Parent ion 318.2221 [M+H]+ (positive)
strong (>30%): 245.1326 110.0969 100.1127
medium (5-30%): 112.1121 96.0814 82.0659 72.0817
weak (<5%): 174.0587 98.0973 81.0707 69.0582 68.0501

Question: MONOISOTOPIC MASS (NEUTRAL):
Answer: 317.2137
Question: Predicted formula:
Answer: C15H31N3O2S
Question: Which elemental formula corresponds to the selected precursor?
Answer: C15H32N3O2S+
Question: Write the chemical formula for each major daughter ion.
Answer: 245.1326 C11H21N2O2S+; 110.0969 C7H12N+; 100.1127 C6H14N+; 96.0814 C6H10N+; 72.0817 C4H10N+
Question: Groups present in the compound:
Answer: tertiary amine, sulfonamide, piperidine, pyrrolidine
Question: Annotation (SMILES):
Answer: CCN(CC)CCN1CCC(S(=O)(=O)N2CCCC2)CC1
Question: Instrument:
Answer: Bruker timsTOF Pro 2
Question: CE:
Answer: 40 eV
Question: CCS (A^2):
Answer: 171.2
